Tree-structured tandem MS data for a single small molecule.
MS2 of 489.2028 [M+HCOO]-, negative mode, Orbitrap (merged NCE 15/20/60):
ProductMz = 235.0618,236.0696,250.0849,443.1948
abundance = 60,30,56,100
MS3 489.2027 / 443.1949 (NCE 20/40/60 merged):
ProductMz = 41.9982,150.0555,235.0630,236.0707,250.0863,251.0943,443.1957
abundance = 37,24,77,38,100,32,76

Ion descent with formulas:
C28H29N2O6-, minus CH2O2 gives C27H27N2O4-
{"formula": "C27H28N2O4", "smiles": "CCOc1ccc(C(CNC(=O)c2ccccc2OC)c2c[nH]c3ccccc23)cc1OC"}
